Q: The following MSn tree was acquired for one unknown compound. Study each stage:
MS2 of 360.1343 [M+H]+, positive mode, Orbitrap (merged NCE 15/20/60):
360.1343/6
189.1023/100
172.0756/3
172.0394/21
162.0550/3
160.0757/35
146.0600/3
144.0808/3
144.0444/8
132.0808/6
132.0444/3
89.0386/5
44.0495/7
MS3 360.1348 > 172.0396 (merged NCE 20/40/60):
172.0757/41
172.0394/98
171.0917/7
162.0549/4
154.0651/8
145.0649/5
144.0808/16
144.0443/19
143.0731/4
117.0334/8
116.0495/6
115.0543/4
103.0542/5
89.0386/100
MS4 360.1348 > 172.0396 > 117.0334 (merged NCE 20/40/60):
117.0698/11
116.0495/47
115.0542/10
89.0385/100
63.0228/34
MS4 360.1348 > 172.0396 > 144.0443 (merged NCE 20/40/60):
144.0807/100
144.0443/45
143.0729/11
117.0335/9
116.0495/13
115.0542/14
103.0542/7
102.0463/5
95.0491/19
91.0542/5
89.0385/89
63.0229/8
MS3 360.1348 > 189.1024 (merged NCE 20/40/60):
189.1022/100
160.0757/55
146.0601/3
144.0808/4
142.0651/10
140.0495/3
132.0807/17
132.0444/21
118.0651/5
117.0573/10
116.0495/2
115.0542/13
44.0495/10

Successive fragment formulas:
C21H18N3O3+ -(C11H12N2O)-> C10H6NO2+ -(C2HNO)-> C8H5O+
C21H18N3O3+ -(C11H12N2O)-> C10H6NO2+ -(CO)-> C9H6NO+
C21H18N3O3+ -(C10H5NO2)-> C11H13N2O+
1. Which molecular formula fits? C21H17N3O3
2. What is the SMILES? O=C(c1c[nH]c(=O)c2ccccc12)N1CCC2(C1)C(=O)Nc1ccccc12
